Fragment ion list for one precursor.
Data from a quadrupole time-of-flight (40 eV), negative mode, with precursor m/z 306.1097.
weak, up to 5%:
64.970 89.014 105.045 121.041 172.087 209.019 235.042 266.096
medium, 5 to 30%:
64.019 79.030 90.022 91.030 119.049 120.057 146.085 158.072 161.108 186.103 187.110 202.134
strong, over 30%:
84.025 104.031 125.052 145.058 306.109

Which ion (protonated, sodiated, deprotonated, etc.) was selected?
[M-H]-
Give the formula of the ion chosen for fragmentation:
C12H18F2N3O2S-
Precursor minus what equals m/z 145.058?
C6H11NO2S
So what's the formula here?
C12H19F2N3O2S
Structure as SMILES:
CCC1(CNS(=O)(=O)c2c(C(F)F)c(C)nn2C)CC1
